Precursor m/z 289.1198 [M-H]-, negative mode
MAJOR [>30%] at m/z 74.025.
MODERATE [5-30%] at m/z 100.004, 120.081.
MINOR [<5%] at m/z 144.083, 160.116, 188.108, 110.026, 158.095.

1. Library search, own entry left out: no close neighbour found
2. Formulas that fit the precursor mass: C15H18N2O4 (+1.4 ppm), C10H21F3N2O2S (-1.7 ppm), C18H17F3 (-4.0 ppm); 28 CHNOPSFCl formulas within 10 ppm
3. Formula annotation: C15H18N2O4
4. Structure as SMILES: Cc1cc(C)cc(N2CCC(C(=O)NCC(=O)O)C2=O)c1
5. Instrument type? Bruker timsTOF Pro 2
6. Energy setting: 60 eV
7. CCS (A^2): 174.7
